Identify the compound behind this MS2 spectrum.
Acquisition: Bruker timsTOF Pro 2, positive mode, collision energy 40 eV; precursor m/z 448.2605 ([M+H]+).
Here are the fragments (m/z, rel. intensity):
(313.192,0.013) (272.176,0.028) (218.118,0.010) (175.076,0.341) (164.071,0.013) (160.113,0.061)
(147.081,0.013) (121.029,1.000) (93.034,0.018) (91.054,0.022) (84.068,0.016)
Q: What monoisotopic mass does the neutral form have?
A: 447.2522
Q: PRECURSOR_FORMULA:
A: C27H34N3O3+
Q: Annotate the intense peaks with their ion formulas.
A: 175.076 C11H11O2+; 160.113 C11H14N+; 121.029 C7H5O2+
Q: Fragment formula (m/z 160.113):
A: C11H14N+
Q: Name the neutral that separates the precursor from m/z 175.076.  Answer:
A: C16H23N3O
Q: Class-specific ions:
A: 91.054 = benzyl/tropylium
Q: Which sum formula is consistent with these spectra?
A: C27H33N3O3
Q: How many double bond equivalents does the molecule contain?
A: 13
Q: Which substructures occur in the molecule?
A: amide, lactam, tertiary amine, benzene ring, piperazine
Q: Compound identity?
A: 1-benzyl-3-{4-[4-(cyclopropylmethoxy)benzoyl]piperazin-1-yl}piperidin-2-one
Q: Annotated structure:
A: O=C(c1ccc(OCC2CC2)cc1)N1CCN(C2CCCN(Cc3ccccc3)C2=O)CC1
